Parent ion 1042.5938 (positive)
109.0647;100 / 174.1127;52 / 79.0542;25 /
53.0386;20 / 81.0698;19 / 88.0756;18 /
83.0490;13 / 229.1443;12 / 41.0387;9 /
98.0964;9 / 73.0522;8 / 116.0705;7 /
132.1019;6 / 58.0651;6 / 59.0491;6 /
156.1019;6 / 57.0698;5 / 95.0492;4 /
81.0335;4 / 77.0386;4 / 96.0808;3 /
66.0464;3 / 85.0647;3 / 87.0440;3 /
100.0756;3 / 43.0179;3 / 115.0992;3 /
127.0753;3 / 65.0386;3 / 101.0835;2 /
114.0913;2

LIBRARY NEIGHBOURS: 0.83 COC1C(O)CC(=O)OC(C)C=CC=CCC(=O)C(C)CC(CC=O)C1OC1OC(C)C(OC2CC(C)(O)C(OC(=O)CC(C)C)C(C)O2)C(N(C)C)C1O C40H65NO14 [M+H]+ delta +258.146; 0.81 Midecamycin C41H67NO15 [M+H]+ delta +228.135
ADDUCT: [M+H]+
FORMULA: C53H87NO19
FRAGMENTS: 109.0647 C7H9O+, 79.0542 C6H7+, 53.0386 C4H5+
DIAGNOSTIC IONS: 57.0698 = butyl cation
CLASS: Organic oxygen compounds > Organooxygen compounds > Carbohydrates and carbohydrate conjugates
NP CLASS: Polyketides > Macrolides
GROUPS: ester, lactone, ketone, aldehyde, alcohol, methoxy, tertiary amine
NAME: Tylvalosin
SMILES: CCC1OC(=O)CC(OC(C)=O)C(C)C(OC2OC(C)C(OC3CC(C)(O)C(OC(=O)CC(C)C)C(C)O3)C(N(C)C)C2O)C(CC=O)CC(C)C(=O)C=CC(C)=CC1COC1OC(C)C(O)C(OC)C1OC
INSTRUMENT: Orbitrap ID-X, MSn scans merged into one pseudo-MS2
COLLISION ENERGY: NCE 20/30/40/60 merged
